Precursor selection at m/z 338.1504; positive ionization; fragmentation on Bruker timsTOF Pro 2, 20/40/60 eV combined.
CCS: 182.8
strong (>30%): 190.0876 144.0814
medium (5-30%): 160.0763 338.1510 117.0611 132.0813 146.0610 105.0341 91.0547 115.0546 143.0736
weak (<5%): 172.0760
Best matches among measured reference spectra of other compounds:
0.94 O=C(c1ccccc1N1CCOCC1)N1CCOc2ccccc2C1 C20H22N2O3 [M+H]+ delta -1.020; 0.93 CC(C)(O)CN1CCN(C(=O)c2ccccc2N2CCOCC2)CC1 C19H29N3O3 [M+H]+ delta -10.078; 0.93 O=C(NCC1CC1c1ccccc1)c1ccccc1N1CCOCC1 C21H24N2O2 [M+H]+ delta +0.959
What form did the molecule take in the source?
[M+H]+
Theoretical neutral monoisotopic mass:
337.1426
Q: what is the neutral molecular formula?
C19H19N3O3
Identify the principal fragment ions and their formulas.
190.0876 C11H12NO2+; 160.0763 C10H10NO+; 146.0610 C9H8NO+; 144.0814 C10H10N+; 143.0736 C10H9N+; 132.0813 C9H10N+; 115.0546 C9H7+; 105.0341 C7H5O+
2D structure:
Cc1nc2cc(NC(=O)c3ccccc3N3CCOCC3)ccc2o1
Known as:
N-(2-methyl-1,3-benzoxazol-5-yl)-2-(morpholin-4-yl)benzamide
